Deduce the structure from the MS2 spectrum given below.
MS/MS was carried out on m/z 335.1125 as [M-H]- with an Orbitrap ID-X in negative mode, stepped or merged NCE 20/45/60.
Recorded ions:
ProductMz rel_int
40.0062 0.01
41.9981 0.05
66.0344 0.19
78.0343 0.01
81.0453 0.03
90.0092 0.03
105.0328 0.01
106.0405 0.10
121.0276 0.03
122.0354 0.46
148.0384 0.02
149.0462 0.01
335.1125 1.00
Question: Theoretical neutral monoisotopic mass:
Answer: 336.1198
Question: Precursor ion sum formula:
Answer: C16H14F3N4O-
Question: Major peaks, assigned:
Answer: 66.0344 C4H4N-
Question: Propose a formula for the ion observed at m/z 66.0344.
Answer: C4H4N-
Question: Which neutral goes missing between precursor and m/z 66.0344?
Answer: C12H10F3N3O
Question: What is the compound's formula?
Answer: C16H15F3N4O
Question: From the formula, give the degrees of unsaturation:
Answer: 10
Question: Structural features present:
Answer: benzene ring, pyrazole, trifluoromethyl
Question: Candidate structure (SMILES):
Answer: Cc1cc(-c2nc(C(C)(C)c3cccc(C(F)(F)F)c3)no2)n[nH]1
